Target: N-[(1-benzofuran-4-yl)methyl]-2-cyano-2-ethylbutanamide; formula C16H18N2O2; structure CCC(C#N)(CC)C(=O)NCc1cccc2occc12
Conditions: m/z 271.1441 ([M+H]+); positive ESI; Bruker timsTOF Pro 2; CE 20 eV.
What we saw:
strong (>30%): 131.0499
medium (5-30%): 96.0815 153.1031
weak (<5%): 108.0815 124.0765
